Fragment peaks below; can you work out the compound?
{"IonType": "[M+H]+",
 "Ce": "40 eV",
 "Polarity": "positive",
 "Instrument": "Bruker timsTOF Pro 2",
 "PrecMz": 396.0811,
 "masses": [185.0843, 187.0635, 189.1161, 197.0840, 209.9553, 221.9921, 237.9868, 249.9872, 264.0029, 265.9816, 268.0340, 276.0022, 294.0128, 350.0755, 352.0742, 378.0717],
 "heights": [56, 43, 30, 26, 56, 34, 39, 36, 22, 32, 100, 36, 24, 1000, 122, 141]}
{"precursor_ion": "C18H23BrNO4+", "fragments": "378.0717 C18H21BrNO3+; 350.0755 C17H21BrNO2+; 268.0340 C12H15BrNO+; 249.9872 C11H9BrNO+; 237.9868 C10H9BrNO+; 209.9553 C8H5BrNO+; 187.0635 C11H9NO2+; 185.0843 C12H11NO+", "neutral_losses": "H2O (water) to 378.0717; CH2O2 (formic acid (or H2O + CO)) to 350.0755", "formula": "C18H22BrNO4", "groups": "carboxylic acid; amide; benzene ring; aryl bromide", "smiles": "CC(CC(=O)O)CC(=O)N1CC2(CCOCC2)c2ccc(Br)cc21"}
